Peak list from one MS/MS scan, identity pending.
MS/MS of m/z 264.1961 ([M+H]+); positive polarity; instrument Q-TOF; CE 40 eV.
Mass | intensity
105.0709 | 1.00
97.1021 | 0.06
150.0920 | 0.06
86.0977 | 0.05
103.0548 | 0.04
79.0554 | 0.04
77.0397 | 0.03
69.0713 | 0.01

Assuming [M+H]+, subtracting the adduct gives 264.1961 - 1.0073 = 263.1888 Da for the neutral.
With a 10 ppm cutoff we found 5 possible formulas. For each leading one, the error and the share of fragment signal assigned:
C16H25NO2 +1.1 ppm, 100%
C13H26FNO3 -3.2 ppm, 15%
C11H26ClN5 +4.4 ppm, 15%
Top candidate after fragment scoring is C16H25NO2 at +1.1 ppm with RDBE 5.
The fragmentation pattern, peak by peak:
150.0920 C9H12NO+, loss of C7H14O
105.0709 C8H9+, loss of C8H17NO2
103.0548 C8H7+, loss of C8H19NO2
97.1021 C7H13+, loss of C9H13NO2
86.0977 C5H12N+, loss of C11H14O2
79.0554 C6H7+, loss of C10H19NO2
77.0397 C6H5+, loss of C10H21NO2; phenyl
Structural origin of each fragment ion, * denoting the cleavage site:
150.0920 *NC(=O)Cc1ccccc1C
105.0709 *Cc1ccccc1C
103.0548 *Cc1ccccc1C
97.1021 *CCC(*)C(C)(C)C
Answer: C16H25NO2, c1(CC(=O)NC(CCO)C(C)(C)C)ccccc1C
